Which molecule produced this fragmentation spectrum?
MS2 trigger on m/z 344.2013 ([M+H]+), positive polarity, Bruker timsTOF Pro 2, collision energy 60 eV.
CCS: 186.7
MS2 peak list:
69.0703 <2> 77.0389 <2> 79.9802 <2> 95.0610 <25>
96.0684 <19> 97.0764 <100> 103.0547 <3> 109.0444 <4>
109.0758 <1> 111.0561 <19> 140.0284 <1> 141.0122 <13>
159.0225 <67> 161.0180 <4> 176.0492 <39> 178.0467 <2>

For [M+H]+ the neutral molecule weighs 344.2013 - 1.0073 = 343.1940.
Note: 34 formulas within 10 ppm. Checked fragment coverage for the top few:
C14H23F2N7O +2.4 ppm, 93%
C16H29N3O3S +3.1 ppm, 99%
C16H26FN3O4 +9.6 ppm, 98%
Both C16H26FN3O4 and C16H29N3O3S rationalize the MS/MS pattern to the same extent, and the correct formula is C16H29N3O3S (+3.1 ppm, RDBE 4).
Main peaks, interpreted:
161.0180 C8H5N2S+, loss of C8H25NO3
159.0225 C5H7N2O2S+, loss of C11H23NO
141.0122 C5H5N2OS+, loss of C11H25NO2
97.0764 C5H9N2+, loss of C11H21NO3S
96.0684 C5H8N2+, loss of C11H22NO3S
95.0610 C5H7N2+, loss of C11H23NO3S
Which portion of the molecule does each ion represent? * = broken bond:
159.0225 *n1nc(C)c(S(*)(=O)=O)c1C
97.0764 *c1c(C)nn(*)c1C
96.0684 *c1c(C)nn(*)c1C
95.0610 *c1c(C)nn(*)c1C
This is N-(2,6-dimethyloxan-4-yl)-3,5-dimethyl-1-(2-methylpropyl)-1H-pyrazole-4-sulfonamide (C16H29N3O3S): Cc1nn(CC(C)C)c(C)c1S(=O)(=O)NC1CC(C)OC(C)C1
